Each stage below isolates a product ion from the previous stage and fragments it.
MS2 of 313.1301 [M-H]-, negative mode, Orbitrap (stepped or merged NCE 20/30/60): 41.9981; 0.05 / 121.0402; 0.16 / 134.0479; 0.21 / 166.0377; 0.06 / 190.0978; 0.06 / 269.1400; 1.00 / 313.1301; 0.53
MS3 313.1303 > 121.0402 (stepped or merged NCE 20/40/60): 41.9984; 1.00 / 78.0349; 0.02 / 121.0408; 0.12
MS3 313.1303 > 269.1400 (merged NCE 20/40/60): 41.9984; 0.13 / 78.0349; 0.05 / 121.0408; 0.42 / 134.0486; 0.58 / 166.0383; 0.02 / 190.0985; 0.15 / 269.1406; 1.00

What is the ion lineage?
C16H17N4O3- -(C10H12N2O2)-> C6H5N2O-
C16H17N4O3- -(CO2)-> C15H17N4O-
Proposed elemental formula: C16H18N4O3
Which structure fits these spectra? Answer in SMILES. C(=O)(c1ccncc1)N1CC(C(=O)O)CC(c2cnn(C)c2)C1
